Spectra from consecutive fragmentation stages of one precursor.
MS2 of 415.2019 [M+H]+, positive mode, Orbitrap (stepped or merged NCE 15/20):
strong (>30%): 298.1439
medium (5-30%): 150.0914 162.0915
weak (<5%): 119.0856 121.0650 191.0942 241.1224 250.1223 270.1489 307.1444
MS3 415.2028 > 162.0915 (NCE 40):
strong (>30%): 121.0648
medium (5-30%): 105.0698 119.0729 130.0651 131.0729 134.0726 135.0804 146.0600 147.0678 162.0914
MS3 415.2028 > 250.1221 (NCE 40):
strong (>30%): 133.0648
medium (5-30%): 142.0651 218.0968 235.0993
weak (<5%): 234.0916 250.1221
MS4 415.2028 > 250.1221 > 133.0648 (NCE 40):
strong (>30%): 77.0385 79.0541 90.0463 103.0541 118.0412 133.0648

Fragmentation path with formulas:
C26H27N2O3+ -(C16H15NO2)-> C10H12NO+
C26H27N2O3+ -(C9H11NO2)-> C17H16NO+ -(C8H7N)-> C9H9O+
Q: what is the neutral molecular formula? C26H26N2O3
Structure, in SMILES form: c1ccc2[nH]cc(C(CNC(=O)COc3ccccc3C)c3ccc(OC)cc3)c2c1
Exam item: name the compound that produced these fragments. N-[2-(1H-indol-3-yl)-2-(4-methoxyphenyl)ethyl]-2-(2-methylphenoxy)acetamide
